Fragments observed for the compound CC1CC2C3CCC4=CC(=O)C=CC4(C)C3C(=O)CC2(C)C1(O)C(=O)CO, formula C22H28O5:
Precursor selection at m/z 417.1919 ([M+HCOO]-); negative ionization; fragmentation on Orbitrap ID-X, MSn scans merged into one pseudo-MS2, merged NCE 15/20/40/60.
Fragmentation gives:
341.1745 999
163.0762 265
137.0605 231
151.0761 124
313.1799 117
299.1644 101
150.0684 64
165.0917 54
136.0528 52
284.1409 50
177.0917 45
135.0814 43
162.0683 39
121.0658 34
187.0759 34
298.1564 34
139.0761 32
339.1588 25
149.0606 24
283.1331 23
